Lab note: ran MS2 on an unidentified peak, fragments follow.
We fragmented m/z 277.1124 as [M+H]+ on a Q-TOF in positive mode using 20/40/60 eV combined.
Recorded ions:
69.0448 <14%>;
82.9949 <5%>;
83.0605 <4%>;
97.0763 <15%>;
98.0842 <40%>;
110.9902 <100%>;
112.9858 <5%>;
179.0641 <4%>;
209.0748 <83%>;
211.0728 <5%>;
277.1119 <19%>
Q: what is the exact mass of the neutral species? 276.1045
Give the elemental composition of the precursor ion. C13H17N4OS+
Which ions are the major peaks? 209.0748 C10H13N2OS+; 179.0641 C9H11N2S+; 110.9902 C5H3OS+; 98.0842 C5H10N2+; 97.0763 C5H9N2+; 83.0605 C4H7N2+; 82.9949 C4H3S+; 69.0448 C3H5N2+
Peak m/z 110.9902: C5H3OS+
Write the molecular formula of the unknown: C13H16N4OS
Substructure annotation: amide; tertiary amine; piperazine; thiophene; imidazole
Tentative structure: CN1CCN(C(=O)c2cccs2)CC1c1ncc[nH]1
